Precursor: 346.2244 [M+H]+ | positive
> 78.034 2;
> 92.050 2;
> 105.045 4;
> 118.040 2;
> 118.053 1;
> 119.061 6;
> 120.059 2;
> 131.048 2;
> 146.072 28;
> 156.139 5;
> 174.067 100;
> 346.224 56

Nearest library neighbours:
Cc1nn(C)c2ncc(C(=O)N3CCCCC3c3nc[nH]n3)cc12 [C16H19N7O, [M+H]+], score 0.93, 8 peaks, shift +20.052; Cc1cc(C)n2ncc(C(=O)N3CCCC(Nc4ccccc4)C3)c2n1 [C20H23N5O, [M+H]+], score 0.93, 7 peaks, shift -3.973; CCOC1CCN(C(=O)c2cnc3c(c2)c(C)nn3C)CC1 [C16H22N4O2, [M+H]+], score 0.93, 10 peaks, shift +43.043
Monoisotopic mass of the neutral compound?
345.2165
Formula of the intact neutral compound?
C18H27N5O2
Looking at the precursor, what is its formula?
C18H28N5O2+
Enter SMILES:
Cc1nn(C)c2ncc(C(=O)NCC3CN(CC(C)C)CCO3)cc12
Structure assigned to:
1,3-dimethyl-N-{[4-(2-methylpropyl)morpholin-2-yl]methyl}-1H-pyrazolo[3,4-b]pyridine-5-carboxamide
Instrument:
Bruker timsTOF Pro 2
Energy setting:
stepped 20/40/60 eV
CCS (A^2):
195.4
